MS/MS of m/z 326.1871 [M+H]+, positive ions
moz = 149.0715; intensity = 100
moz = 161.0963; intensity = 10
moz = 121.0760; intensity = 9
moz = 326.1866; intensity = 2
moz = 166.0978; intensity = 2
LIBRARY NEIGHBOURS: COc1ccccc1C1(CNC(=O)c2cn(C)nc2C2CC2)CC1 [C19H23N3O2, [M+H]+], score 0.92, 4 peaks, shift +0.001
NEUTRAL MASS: 325.1790
FORMULA: C19H23N3O2
FRAGMENTS: 161.0963 C11H13O+; 149.0715 C8H9N2O+; 121.0760 C7H9N2+
GROUPS: amide, methoxy, benzene ring, pyrazole
SMILES: C(=O)(NCC1CC1c1cccc(OC)c1)c1cnn(C)c1C1CC1
INSTRUMENT: Bruker timsTOF Pro 2
COLLISION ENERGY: 20 eV
CCS: 183.1
